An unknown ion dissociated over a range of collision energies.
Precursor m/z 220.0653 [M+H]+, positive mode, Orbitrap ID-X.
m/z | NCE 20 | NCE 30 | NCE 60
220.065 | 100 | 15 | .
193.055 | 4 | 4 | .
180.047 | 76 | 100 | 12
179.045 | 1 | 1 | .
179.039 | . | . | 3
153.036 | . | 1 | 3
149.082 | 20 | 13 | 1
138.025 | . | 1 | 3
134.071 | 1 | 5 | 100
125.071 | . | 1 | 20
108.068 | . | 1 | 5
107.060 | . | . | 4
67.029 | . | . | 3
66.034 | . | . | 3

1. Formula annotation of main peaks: 180.047 C7H8N4S+; 149.082 C7H9N4+
2. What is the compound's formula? C9H9N5S
3. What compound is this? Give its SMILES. Cc1cc(C)n2nc(SCC#N)nc2n1
